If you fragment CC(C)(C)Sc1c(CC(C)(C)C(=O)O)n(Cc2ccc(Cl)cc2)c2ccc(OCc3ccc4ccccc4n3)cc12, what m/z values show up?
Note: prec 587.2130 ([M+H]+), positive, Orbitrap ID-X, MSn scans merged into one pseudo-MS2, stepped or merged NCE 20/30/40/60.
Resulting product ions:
strong (>30%): 125.015 143.073
medium (5-30%): 128.050 115.054 267.073 285.104 302.041 587.218 319.090 318.083 443.099
weak (<5%): 531.152 185.084 218.064 234.092 389.087 388.080 160.076 142.065 174.038
